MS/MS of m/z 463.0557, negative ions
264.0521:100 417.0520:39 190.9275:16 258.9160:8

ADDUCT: [M+HCOO]-
FORMULA: C17H15Cl2F3N4O
SMILES: O=C(Nc1cccc(Cl)c1)N1CCN(c2ncc(C(F)(F)F)cc2Cl)CC1
NAME: 4-[3-CHLORO-5-(TRIFLUOROMETHYL)PYRIDIN-2-YL]-N-(3-CHLOROPHENYL)PIPERAZINE-1-CARBOXAMIDE
INSTRUMENT: Orbitrap ID-X
COLLISION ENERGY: NCE 20%
